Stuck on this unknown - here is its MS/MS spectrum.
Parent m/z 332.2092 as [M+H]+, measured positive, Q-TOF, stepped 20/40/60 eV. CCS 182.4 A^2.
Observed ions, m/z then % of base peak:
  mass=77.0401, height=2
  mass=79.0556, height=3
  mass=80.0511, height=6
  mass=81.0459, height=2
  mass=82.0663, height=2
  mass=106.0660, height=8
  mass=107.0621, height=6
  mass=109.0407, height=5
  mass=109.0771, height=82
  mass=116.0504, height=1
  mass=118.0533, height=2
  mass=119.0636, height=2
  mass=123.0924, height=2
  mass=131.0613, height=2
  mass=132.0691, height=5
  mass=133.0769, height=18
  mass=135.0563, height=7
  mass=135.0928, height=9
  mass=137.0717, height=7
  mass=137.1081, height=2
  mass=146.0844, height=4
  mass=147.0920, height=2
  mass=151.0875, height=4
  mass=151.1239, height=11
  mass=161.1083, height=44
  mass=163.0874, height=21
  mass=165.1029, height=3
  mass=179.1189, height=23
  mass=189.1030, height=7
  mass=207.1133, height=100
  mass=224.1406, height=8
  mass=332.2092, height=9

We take [M+H]+, so the intact neutral weighs 332.2092 - 1.0073 = 331.2019 Da.
Formula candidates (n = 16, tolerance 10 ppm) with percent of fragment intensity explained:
C17H25N5O2 +3.3 ppm, 95%
C12H26ClN9 +5.9 ppm, 75%
C12H23F2N9 -7.6 ppm, 51%
Fragment-based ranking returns C17H25N5O2; error = +3.3 ppm, RDBE = 8.
Explained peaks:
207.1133 C11H15N2O2+, loss of C6H11N3
179.1189 C10H15N2O+, loss of C7H11N3O
163.0874 C9H11N2O+, loss of C8H15N3O
161.1083 C10H13N2+, loss of C7H13N3O2
151.1239 C9H15N2+, loss of C8H11N3O2
133.0769 C8H9N2+, loss of C9H17N3O2
109.0771 C6H9N2+, loss of C11H17N3O2
Structure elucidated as CCn1cc(C(=O)NC(C)c2ccn(C)n2)c(C2CCOCC2)n1; its formula is C17H25N5O2.
